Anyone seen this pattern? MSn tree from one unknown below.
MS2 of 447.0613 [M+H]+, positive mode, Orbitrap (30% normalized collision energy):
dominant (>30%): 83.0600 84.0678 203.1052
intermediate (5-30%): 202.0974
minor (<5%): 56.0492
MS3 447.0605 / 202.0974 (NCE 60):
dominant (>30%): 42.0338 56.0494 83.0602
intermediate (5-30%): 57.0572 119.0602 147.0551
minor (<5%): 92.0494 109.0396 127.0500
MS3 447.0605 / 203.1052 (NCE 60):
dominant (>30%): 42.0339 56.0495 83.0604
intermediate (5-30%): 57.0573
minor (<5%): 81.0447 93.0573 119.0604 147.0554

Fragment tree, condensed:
C19H19N4O3S3+, minus C8H7NO2S3 gives C11H12N3O+
C19H19N4O3S3+, minus C8H6NO2S3 gives C11H13N3O+
Determine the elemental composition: C19H18N4O3S3
What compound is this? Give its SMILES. CSc1nc2ccc(S(=O)(=O)Nc3c(C)n(C)n(-c4ccccc4)c3=O)cc2s1
